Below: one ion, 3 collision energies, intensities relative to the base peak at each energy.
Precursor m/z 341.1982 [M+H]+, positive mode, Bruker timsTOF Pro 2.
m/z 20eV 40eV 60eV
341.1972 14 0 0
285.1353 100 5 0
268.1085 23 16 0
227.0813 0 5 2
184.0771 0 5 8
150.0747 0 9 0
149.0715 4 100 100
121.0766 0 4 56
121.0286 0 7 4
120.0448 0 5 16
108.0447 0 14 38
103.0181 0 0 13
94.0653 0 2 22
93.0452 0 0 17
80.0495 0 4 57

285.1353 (C15H17N4O2+) rules the low-energy spectrum, and 149.0715 (C8H9N2O+) rules the high-energy one.
1. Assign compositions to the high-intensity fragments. 285.1353 C15H17N4O2+, 268.1085 C15H14N3O2+, 149.0715 C8H9N2O+, 121.0766 C7H9N2+, 120.0448 C7H6NO+, 103.0181 C7H3O+, 94.0653 C6H8N+, 93.0452 C5H5N2+
2. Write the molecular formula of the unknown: C19H24N4O2
3. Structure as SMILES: CCc1nc(C)ncc1C(=O)Nc1ccc(C(=O)NC(C)(C)C)cc1
